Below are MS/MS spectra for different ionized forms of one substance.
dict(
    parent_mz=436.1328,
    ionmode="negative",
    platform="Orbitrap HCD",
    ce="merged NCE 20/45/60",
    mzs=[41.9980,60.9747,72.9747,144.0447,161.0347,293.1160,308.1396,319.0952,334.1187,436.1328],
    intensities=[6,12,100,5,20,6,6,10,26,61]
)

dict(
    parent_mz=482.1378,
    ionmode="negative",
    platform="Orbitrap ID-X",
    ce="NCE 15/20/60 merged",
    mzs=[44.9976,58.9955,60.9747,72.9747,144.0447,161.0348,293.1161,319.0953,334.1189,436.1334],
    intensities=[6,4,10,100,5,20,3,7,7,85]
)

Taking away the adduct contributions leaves 437.1401 from 436.1328 as [M-H]-; 437.1396 from 482.1378 as [M+HCOO]-.
1. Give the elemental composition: C23H23N3O4S
2. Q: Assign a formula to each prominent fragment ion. from the [M-H]- precursor, 334.1187 C19H16N3O3-; 308.1396 C18H18N3O2-; 161.0347 C8H5N2O2-; 72.9747 C2HOS-; 41.9980 CNO-
3. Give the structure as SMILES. COc1ccc2[nH]cc(CCNC(=O)c3ccc(NC(=O)C4=CSCCO4)cc3)c2c1
4. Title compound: N-(4-{[2-(5-METHOXY-1H-INDOL-3-YL)ETHYL]CARBAMOYL}PHENYL)-5,6-DIHYDRO-1,4-OXATHIINE-2-CARBOXAMIDE
